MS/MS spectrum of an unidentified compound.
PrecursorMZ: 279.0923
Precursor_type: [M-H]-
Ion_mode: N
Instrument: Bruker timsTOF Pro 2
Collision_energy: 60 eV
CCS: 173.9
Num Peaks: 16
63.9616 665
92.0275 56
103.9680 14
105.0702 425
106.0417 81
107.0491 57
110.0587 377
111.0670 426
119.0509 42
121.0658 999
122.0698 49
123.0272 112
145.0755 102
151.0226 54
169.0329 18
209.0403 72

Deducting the [M-H]- adduct from the precursor gives 279.0923 + 1.0073 = 280.0996 Da.
Against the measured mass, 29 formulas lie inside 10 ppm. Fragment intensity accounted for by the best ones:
C12H16N4O2S +0.6 ppm, 99%
C9H17FN4O3S -3.4 ppm, 97%
C10H21N2O3PS -5.3 ppm, 87%
C11H21ClN2O2S -5.9 ppm, 82%
C10H15F3N4S +9.4 ppm, 79%
Equal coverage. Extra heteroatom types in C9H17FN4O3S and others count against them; C12H16N4O2S stands (+0.6 ppm, RDBE 7).
Subformula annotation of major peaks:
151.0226 C8H7OS-, loss of C4H8N4O
123.0272 C7H7S-, loss of C5H8N4O2
111.0670 C4H7N4-, loss of C8H8O2S
105.0702 C8H9-, loss of C4H6N4O2S
63.9616 O2S-, loss of C12H15N4
Assigned: N-(3-ethyl-1H-1,2,4-triazol-5-yl)-2,5-dimethylbenzene-1-sulfonamide / C12H16N4O2S / CCc1n[nH]c(NS(=O)(=O)c2cc(C)ccc2C)n1
